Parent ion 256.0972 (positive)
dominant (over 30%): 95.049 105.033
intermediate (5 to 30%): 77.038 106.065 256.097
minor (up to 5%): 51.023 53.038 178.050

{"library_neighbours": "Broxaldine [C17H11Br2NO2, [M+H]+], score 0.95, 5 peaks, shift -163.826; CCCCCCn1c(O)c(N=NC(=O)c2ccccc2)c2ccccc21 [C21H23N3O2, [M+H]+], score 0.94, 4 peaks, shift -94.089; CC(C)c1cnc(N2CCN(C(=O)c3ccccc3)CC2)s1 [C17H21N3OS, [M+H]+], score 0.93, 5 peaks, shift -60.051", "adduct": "[M+H]+", "neutral_mass": "255.0895", "formula": "C15H13NO3", "name": "Ketorolac", "smiles": "O=C(c1ccccc1)c1ccc2n1CCC2C(=O)O", "instrument": "Orbitrap ID-X", "collision_energy": "merged NCE 20/30/60"}
